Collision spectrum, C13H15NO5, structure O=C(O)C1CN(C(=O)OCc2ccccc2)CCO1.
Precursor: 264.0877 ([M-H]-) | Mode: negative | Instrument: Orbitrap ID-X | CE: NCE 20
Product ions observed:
Tall (> 30 %): 264.0876 [C13H14NO5-]. Medium (5–30 %): 41.0028 [C2HO-] 43.0184 [C2H3O-] 107.0498 [C7H7O-].
